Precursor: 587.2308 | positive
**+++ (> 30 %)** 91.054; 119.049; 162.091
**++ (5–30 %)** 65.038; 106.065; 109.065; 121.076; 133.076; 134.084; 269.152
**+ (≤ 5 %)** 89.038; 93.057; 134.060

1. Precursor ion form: [M+H]+
2. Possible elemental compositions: C23H34N6O12 (+0.1 ppm), C26H42Cl2F6OS (-0.4 ppm), C28H36F2O11 (+1.6 ppm), C32H34N4O5S (-2.5 ppm), C20H37F2N8O6PS (-4.6 ppm); 323 CHNOPSFCl formulas within 5 ppm
3. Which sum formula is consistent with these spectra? C32H34N4O5S
4. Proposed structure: N(CCNC(=O)c1cccc(C)c1)c1cccc(NS(=O)(=O)c2cc(-c3cccc(C(=O)N(C)C)c3)ccc2OC)c1
5. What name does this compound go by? Orexin 2 Receptor Agonist
6. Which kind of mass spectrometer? Orbitrap ID-X, MSn scans merged into one pseudo-MS2
7. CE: NCE 20/30/40/60 merged
